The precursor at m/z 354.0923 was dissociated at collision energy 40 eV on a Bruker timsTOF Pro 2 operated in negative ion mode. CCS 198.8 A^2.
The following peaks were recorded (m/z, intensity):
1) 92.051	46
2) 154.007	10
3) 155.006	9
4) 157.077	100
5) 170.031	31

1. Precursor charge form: [M-H]-
2. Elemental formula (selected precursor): C18H16N3O3S-
3. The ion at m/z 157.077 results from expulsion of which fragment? C8H7NO3S
4. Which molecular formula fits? C18H17N3O3S
5. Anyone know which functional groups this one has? amide, sulfone, benzene ring, pyrazole
6. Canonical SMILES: Cc1c(C(=O)Nc2cccc(S(C)(=O)=O)c2)cnn1-c1ccccc1
7. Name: N-(3-methanesulfonylphenyl)-5-methyl-1-phenyl-1H-pyrazole-4-carboxamide
